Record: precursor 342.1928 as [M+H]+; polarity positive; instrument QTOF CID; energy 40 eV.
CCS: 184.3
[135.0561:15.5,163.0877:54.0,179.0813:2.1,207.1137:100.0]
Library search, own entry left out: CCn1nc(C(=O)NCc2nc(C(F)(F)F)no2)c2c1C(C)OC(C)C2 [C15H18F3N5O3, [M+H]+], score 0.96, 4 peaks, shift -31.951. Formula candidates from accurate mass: C18H23N5O2 (+1.0 ppm), C11H28N5O5P (+8.0 ppm), C16H22F3N5 (+8.2 ppm), C15H33ClNO3P (-9.2 ppm); 32 CHNOPSFCl formulas within 10 ppm. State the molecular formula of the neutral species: C18H23N5O2. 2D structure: CCn1nc(C(=O)N2CCc3ncncc3C2)c2c1C(C)OC(C)C2.
